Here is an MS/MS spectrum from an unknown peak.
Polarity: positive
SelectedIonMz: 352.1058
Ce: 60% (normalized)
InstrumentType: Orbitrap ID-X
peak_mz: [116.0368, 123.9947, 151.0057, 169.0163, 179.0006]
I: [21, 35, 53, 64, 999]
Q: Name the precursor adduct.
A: [M+H]+
Q: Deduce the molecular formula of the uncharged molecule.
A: C16H18ClN3O4
Q: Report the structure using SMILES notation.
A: O=C(O)CCN(CC1CCCO1)C(=O)c1cnn2cccc(Cl)c12
